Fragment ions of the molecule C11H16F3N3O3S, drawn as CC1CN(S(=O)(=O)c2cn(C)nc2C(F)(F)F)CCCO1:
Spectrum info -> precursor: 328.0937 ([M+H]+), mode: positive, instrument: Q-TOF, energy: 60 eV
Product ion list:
(70.0655,1.00) C4H8N+,(149.0332,0.35) C5H4F3N2+,(146.0297,0.30),(86.0601,0.26) C4H8NO+,(212.9942,0.21) C5H4F3N2O2S+,(170.0022,0.11) C5H4N3O2S+,(106.0032,0.11),(75.0041,0.09),(84.0815,0.08) C5H10N+,(98.0974,0.05) C6H12N+,(101.0204,0.04),(68.0499,0.03) C4H6N+,(72.0450,0.03) C3H6NO+,(122.0370,0.03),(82.0643,0.03) C5H8N+,(196.9993,0.02) C5H4F3N2OS+.
